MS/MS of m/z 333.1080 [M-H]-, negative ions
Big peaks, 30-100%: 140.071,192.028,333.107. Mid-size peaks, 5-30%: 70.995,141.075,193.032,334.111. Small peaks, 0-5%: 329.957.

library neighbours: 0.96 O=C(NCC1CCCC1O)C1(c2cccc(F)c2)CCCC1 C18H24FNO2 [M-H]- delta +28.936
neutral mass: 334.1151
formula: C17H19FN2O2S
precursor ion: C17H18FN2O2S-
groups: amide, alcohol, benzene ring, thiazole, aryl fluoride
smiles: Cc1nc(-c2ccc(F)cc2)sc1C(=O)NC1(CO)CCCC1
instrument: Bruker timsTOF Pro 2
collision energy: 20 eV
ccs: 191.4
